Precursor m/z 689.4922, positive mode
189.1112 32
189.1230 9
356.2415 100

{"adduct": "[2M+Na]+", "formula": "C18H31N5O", "smiles": "CCC1(C)CCC(NC(=O)N2CC(N)C(c3cn(C)cn3)C2)CC1", "instrument": "Bruker timsTOF Pro 2", "collision_energy": "60 eV", "ccs": "272.2"}
